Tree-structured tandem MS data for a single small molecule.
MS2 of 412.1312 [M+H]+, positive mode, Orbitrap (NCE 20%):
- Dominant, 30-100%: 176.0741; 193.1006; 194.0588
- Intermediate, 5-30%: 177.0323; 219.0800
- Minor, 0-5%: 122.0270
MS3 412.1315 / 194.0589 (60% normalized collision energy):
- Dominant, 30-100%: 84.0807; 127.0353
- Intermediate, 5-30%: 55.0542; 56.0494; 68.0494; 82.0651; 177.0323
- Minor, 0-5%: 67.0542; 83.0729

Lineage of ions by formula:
C16H22F4N3O3S+, minus C8H14N2O3S gives C8H8F4N+
1. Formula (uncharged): C16H21F4N3O3S
2. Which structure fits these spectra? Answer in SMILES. CCS(=O)(=O)N1CCC(NC(=O)NCc2ccc(F)cc2C(F)(F)F)CC1
